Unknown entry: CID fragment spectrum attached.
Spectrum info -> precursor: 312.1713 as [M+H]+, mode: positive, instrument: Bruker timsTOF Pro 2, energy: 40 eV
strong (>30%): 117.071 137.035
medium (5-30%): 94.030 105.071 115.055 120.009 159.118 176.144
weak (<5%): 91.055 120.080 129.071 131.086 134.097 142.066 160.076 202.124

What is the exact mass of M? 311.1634. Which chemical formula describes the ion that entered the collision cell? C18H22N3O2+. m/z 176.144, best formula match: C12H18N+. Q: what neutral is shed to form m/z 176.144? C6H4N2O2. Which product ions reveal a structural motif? 91.055 = benzyl/tropylium. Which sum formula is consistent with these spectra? C18H21N3O2. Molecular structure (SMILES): CCCC1c2ccccc2CCN1C(=O)c1cc(C(N)=O)c[nH]1.
